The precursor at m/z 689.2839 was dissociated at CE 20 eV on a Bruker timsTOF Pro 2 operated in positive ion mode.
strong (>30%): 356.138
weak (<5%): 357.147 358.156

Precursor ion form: [2M+Na]+. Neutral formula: C20H19N3O2. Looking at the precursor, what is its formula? C40H38N6NaO4+.
